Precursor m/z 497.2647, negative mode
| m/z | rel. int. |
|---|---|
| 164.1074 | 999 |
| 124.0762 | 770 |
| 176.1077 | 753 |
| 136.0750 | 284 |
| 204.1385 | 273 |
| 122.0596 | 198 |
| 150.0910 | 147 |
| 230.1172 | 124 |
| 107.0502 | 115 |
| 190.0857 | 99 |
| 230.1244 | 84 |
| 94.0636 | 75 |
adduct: [2M-H]-
formula: C14H19NO3
fragments: 230.1172 C14H16NO2-, 204.1385 C13H18NO-, 176.1077 C11H14NO-, 164.1074 C10H14NO-, 150.0910 C9H12NO-, 136.0750 C8H10NO-, 124.0762 C7H10NO-, 122.0596 C7H8NO-
smiles: C1C(=C)CC1(C)C(=O)NC1CC1C1CC1C(=O)O
instrument: Bruker timsTOF Pro 2
collision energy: 60 eV
ccs: 222.1
